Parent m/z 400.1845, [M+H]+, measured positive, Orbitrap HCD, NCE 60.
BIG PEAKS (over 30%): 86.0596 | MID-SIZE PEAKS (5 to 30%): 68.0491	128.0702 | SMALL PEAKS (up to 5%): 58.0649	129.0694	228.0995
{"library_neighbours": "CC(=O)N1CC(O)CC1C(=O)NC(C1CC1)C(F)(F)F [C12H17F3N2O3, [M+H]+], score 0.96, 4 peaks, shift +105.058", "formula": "C19H24F3N3O3", "smiles": "CC(=O)N1CC(O)CC1C(=O)NC1CN(CC(F)(F)F)CC1c1ccccc1"}
